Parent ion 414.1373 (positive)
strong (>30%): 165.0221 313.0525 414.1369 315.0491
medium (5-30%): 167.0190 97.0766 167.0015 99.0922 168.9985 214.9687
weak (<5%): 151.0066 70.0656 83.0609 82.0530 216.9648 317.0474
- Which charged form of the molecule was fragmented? [M+H]+
- Which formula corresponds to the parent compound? C17H24ClN5O3S
- Write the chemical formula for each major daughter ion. 313.0525 C12H14ClN4O2S+, 214.9687 C7H4ClN2O2S+, 99.0922 C5H11N2+, 97.0766 C5H9N2+, 70.0656 C4H8N+
- Notes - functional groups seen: amide; tertiary amine; sulfonamide; pyridine; piperazine; aryl chloride
- Canonical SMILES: CCN(CC)C(=O)CN1CCN(S(=O)(=O)c2c[nH]c3nccc(Cl)c23)CC1
- Instrument: Bruker timsTOF Pro 2
- CE: stepped 20/40/60 eV
- CCS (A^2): 199.4
